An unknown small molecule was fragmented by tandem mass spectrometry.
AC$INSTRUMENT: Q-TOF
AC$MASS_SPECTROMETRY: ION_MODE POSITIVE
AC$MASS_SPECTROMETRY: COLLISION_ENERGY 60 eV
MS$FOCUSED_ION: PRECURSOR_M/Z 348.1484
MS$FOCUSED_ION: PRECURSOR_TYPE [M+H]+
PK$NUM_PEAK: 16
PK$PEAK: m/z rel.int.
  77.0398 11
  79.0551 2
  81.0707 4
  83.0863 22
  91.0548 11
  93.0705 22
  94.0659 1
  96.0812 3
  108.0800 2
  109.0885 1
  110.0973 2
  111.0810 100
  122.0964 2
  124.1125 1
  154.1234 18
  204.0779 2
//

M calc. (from [M+H]+): 348.1484 - 1.0073 = 347.1411 Da
65 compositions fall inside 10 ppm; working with C18H22ClN3O2 (+3.1 ppm; RDBE 9).
Observed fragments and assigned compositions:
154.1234 C9H16NO+, loss of C9H7ClN2O
111.0810 C7H11O+, loss of C11H12ClN3O
93.0705 C7H9+, loss of C11H14ClN3O2
91.0548 C7H7+, loss of C11H16ClN3O2
83.0863 C6H11+, loss of C12H12ClN3O2
All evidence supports C18H22ClN3O2 with the connectivity Clc1ccc(-c2noc(CCN3CCC4(CCCOC4)C3)n2)cc1.
